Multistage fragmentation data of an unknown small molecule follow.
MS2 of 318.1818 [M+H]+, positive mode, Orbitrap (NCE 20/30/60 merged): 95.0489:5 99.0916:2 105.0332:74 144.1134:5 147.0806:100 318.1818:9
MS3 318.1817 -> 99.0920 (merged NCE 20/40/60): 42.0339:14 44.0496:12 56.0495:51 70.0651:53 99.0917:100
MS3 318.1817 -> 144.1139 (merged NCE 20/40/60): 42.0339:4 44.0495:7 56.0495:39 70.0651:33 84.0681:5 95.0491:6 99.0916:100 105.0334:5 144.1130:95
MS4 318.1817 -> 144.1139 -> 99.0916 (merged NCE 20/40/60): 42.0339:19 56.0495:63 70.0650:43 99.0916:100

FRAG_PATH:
C17H24N3O3+ -(C12H13NO3)-> C5H11N2+
C17H24N3O3+ -(C11H10O2)-> C6H14N3O+ -(CH3NO)-> C5H11N2+
Which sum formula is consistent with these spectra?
C17H23N3O3
Structure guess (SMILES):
NC(=O)CN1CCN(C(=O)C2(c3ccccc3)CCCO2)CC1
